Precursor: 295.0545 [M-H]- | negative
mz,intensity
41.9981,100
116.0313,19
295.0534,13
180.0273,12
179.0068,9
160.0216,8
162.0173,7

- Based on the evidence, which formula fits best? C10H11F3N2O5
- How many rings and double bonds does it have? 5
- Compound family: Nucleosides, nucleotides, and analogues > Pyrimidine nucleosides > Pyrimidine 2-deoxyribonucleosides
- Functional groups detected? alcohol; pyrimidine; trifluoromethyl
- Please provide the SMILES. O=c1[nH]c(=O)n(C2CC(O)C(CO)O2)cc1C(F)(F)F
- Name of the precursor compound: Trifluridine
- MS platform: Orbitrap ID-X
- Collision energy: NCE 30
